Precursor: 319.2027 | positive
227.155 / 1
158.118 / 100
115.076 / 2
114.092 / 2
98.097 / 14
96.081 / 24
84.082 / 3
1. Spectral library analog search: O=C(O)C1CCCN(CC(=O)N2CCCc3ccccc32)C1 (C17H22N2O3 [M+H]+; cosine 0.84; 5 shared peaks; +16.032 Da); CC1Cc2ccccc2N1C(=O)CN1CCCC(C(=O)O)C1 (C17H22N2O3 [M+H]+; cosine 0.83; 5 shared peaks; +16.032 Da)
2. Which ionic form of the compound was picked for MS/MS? [M+H]+
3. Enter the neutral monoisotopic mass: 318.1943
4. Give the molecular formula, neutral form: C18H26N2O3
5. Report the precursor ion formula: C18H27N2O3+
6. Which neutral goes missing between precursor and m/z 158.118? C10H11NO
7. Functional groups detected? amide; alcohol; tertiary amine; benzene ring; piperidine
8. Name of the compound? 2-[3-(2-hydroxyethoxy)piperidin-1-yl]-1-(1,2,3,4-tetrahydroisoquinolin-2-yl)ethan-1-one
9. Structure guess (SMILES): C1(OCCO)CCCN(CC(=O)N2CCc3ccccc3C2)C1
10. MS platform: Bruker timsTOF Pro 2
11. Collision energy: 40 eV
